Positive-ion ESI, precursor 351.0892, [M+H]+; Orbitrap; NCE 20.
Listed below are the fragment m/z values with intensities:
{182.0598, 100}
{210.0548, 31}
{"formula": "C20H15ClN2O2", "smiles": "c1ccc2c3c(cccc13)N(CC(=O)Nc1ccc(Cl)cc1C)C2=O"}
